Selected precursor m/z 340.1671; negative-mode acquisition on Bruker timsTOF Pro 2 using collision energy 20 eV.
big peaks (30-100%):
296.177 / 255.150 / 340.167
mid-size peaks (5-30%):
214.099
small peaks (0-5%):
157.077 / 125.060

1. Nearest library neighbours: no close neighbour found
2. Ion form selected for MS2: [M-H]-
3. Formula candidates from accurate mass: C19H23N3O3 (+1.3 ppm), C11H27N5O5S (+3.2 ppm), C16H30ClF2NS (-3.5 ppm), C19H23F4N (-6.7 ppm); 42 CHNOPSFCl formulas within 10 ppm
4. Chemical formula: C19H23N3O3
5. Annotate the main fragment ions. 296.177 C18H22N3O-; 214.099 C12H12N3O-; 157.077 C10H9N2-
6. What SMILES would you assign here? O=C(c1cn(-c2ccccc2)nc1C)N(C)C1(C(=O)O)CCCCC1
7. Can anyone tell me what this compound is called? 1-(N-methyl-3-methyl-1-phenyl-1H-pyrazole-4-amido)cyclohexane-1-carboxylic acid
